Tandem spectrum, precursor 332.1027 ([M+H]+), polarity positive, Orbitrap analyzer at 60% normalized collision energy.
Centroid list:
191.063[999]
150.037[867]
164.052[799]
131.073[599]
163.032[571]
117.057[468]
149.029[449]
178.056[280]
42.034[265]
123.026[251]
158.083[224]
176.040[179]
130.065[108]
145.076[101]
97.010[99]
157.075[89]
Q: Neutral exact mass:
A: 331.0966
Q: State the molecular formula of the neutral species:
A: C14H16F3N3OS
Q: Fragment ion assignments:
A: 191.063 C10H11N2S+; 178.056 C9H10N2S+; 176.040 C9H8N2S+; 164.052 C9H10NS+; 163.032 C8H7N2S+; 150.037 C8H8NS+; 149.029 C8H7NS+; 42.034 C2H4N+
Q: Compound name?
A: 4,4,4-trifluoro-N-{2-[5-(1-methyl-1H-pyrazol-4-yl)thiophen-2-yl]ethyl}butanamide
Q: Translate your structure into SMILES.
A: Cn1cc(-c2ccc(CCNC(=O)CCC(F)(F)F)s2)cn1
